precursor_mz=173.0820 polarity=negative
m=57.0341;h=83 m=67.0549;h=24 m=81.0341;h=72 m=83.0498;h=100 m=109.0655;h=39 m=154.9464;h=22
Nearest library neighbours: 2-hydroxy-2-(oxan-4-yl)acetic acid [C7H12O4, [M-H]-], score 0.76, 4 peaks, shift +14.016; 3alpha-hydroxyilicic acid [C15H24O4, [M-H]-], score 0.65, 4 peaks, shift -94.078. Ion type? [M-H]-. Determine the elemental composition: C8H14O4. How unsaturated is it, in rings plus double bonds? 2. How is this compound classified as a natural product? Fatty acids > Fatty Acids and Conjugates. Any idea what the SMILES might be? O=C(O)CCCCCCC(=O)O. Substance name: Octanedioic acid. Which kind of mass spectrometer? Orbitrap ID-X. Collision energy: 60% (normalized).
